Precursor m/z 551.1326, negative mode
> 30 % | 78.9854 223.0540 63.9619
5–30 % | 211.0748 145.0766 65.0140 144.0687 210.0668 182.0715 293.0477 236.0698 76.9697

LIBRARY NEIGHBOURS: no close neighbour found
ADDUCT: [M-H]-
FORMULA: C26H22F2N6O4S
FRAGMENTS: 145.0766 C9H9N2-, 78.9854 CH3O2S-, 76.9697 CHO2S-, 65.0140 C3HN2-, 63.9619 O2S-
SMILES: Cc1cc2cc(C(=O)c3cnn(-c4cnc(Oc5c(F)cccc5F)cc4C)c3N)[nH]c2cc1NS(C)(=O)=O
INSTRUMENT: Orbitrap ID-X
COLLISION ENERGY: 60% (normalized)
